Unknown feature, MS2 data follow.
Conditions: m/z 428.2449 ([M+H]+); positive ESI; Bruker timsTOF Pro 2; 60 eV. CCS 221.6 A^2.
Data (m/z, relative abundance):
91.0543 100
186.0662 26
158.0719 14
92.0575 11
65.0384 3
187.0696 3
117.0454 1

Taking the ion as [M+H]+, the neutral mass is 428.2449 - 1.0073 = 427.2376 Da.
For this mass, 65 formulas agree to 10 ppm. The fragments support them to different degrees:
C26H29N5O +1.0 ppm, 98%
C23H30FN5O2 -1.7 ppm, 98%
C24H34N3O2P -2.9 ppm, 98%
Rather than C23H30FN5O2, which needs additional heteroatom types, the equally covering C26H29N5O is selected (+1.0 ppm, RDBE 15).
The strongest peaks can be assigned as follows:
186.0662 C10H8N3O+, loss of C16H22N2
158.0719 C9H8N3+, loss of C17H22N2O
91.0543 C7H7+, loss of C19H23N5O; benzyl/tropylium
Final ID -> Cc1nnc(-c2ccc(C(=O)N3CC4CCC3C3CN(Cc5ccccc5)CC43)cc2)[nH]1 | C26H29N5O
